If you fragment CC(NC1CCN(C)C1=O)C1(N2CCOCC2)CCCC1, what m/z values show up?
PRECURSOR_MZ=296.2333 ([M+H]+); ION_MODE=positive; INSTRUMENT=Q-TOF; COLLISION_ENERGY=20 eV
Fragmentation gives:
> 30 %: m/z 115.0869,182.1546,209.1652,296.2336
≤ 5 %: m/z 95.0857
